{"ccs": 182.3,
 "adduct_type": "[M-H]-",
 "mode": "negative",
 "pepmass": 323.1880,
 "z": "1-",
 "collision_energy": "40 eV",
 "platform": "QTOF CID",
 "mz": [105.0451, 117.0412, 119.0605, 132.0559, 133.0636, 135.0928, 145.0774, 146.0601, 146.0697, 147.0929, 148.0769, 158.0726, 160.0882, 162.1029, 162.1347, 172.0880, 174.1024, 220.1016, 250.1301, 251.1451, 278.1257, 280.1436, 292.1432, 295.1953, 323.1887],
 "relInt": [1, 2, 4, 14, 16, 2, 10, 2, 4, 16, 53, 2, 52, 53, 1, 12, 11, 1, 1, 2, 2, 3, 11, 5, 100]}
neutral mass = 324.1950
precursor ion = C19H23N4O-
fragments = 162.1029 C9H12N3-; 160.0882 C9H10N3-; 148.0769 C9H10NO-; 147.0929 C9H11N2-; 132.0559 C7H6N3-
formula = C19H24N4O
rdbe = 10
groups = amide; aniline nitrogen; benzene ring; pyrimidine
name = 3-[({5H,6H,7H,8H,9H-cyclohepta[d]pyrimidin-4-yl}amino)methyl]-N,N-dimethylbenzamide
smiles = CN(C)C(=O)c1cccc(CNc2ncnc3c2CCCCC3)c1
